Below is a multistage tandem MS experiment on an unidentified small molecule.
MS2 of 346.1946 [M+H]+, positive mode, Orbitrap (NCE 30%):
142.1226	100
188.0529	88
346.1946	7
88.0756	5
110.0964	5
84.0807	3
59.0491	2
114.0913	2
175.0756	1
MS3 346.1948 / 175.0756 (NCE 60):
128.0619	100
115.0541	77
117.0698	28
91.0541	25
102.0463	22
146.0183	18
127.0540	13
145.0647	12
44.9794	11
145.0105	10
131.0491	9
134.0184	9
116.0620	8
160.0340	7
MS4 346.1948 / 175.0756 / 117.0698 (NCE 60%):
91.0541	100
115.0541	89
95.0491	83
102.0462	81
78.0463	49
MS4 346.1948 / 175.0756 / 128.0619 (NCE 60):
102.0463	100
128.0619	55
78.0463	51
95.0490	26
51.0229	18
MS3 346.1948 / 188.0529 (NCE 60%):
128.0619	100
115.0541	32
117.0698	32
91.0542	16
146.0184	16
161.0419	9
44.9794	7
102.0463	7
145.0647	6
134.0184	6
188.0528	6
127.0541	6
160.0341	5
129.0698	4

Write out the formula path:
C19H28N3OS+, minus C8H18N2O gives C11H10NS+
Formula: C19H27N3OS
Smiles: COCCN1CCC(NCc2ccc(-c3scnc3C)cc2)CC1
Name: 1-(2-methoxyethyl)-N-{[4-(4-methyl-1,3-thiazol-5-yl)phenyl]methyl}piperidin-4-amine
